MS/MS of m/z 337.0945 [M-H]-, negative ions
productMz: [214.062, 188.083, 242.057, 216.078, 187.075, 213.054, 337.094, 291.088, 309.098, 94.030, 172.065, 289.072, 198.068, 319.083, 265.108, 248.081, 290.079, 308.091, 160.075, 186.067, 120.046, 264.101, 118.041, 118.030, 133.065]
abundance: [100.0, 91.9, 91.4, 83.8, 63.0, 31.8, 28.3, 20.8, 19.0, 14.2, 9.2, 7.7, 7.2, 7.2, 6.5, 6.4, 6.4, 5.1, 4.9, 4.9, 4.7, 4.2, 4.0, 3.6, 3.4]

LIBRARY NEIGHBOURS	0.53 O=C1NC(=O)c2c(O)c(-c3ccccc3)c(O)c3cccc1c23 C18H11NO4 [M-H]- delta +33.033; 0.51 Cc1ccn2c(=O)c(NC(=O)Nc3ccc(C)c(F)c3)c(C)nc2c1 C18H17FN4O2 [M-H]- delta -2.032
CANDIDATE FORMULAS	C17H14N4O4 (+0.8 ppm), C11H20Cl2N6O2 (-2.1 ppm), C16H19ClN2O4 (-4.6 ppm), C12H20FN2O6P (-7.5 ppm); 84 CHNOPSFCl formulas within 10 ppm
FORMULA	C17H14N4O4
PRECURSOR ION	C17H13N4O4-
FRAGMENTS	309.098 C16H13N4O3-; 291.088 C16H11N4O2-; 242.057 C12H8N3O3-; 216.078 C11H10N3O2-; 214.062 C11H8N3O2-; 188.083 C10H10N3O-; 172.065 C10H8N2O-; 94.030 C5H4NO-
GROUPS	amide, benzene ring, pyridine, pyrazole
SMILES	c1cnc(O)c(C(=O)Nc2n[nH]c(C)c2-c2ccc3c(c2)OCO3)c1
NAME	N-[4-(1,3-dioxaindan-5-yl)-5-methyl-1H-pyrazol-3-yl]-2-hydroxypyridine-3-carboxamide
INSTRUMENT	Bruker timsTOF Pro 2
COLLISION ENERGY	40 eV
CCS	179.4
